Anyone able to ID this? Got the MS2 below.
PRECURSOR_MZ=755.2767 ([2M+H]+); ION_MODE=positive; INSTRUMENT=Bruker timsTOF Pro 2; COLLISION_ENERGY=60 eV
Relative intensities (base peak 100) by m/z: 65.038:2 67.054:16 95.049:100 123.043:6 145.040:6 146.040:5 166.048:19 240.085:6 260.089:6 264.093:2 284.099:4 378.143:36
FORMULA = C19H18F3N3O2
RDBE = 11
GROUPS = amide; benzene ring; pyrrolidine; trifluoromethyl; alkyne
SMILES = CC(C)C#CC(=O)N1CCC(c2nc(-c3ccccc3)no2)(C(F)(F)F)C1
NAME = 4-methyl-1-[3-(3-phenyl-1,2,4-oxadiazol-5-yl)-3-(trifluoromethyl)pyrrolidin-1-yl]pent-2-yn-1-one
